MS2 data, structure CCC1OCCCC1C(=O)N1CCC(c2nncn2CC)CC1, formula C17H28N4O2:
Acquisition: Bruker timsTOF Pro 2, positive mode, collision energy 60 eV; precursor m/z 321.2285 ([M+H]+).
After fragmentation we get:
82.0663,52.6 [C5H8N+]
96.0566,7.0 [C4H6N3+]
98.0724,33.8 [C4H8N3+]
108.0563,20.8 [C5H6N3+]
109.0769,12.5 [C6H9N2+]
110.0721,13.6 [C5H8N3+]
121.0640,6.8 [C8H9O+]
122.0720,11.3 [C6H8N3+]
124.0877,8.8 [C6H10N3+]
136.0878,83.3 [C7H10N3+]
151.0990,30.7 [C7H11N4+]
153.1144,22.3 [C7H13N4+]
164.1192,54.1 [C9H14N3+]
179.1296,11.0 [C9H15N4+]
181.1454,100.0 [C9H17N4+]
207.1249,6.7 [C10H15N4O+]
CCS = 174.4
